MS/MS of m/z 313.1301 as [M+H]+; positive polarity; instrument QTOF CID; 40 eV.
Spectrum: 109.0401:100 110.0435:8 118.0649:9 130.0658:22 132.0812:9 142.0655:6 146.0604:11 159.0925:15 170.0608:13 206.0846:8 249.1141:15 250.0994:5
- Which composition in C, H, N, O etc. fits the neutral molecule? C16H16N4O3
- Which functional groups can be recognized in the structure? carboxylic acid, amide, benzene ring, indole, pyrazole
- Connectivity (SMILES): O=C(NC(Cc1c[nH]c2ccccc12)C(=O)O)c1cc(C)[nH]n1
